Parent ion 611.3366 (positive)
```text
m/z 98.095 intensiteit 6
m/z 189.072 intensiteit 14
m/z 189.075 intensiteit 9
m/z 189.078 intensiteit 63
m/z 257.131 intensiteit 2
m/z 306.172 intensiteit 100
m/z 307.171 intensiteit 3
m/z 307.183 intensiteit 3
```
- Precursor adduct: [2M+H]+
- Neutral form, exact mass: 305.1652
- Neutral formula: C15H20FN5O
- Give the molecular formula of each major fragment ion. 306.172 C15H21FN5O+; 98.095 C6H12N+
- Tentative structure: CCn1cc(-c2n[nH]cc2C(=O)N2CCCCC(F)C2)cn1
- Instrument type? Bruker timsTOF Pro 2
- Collision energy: 20/40/60 eV combined
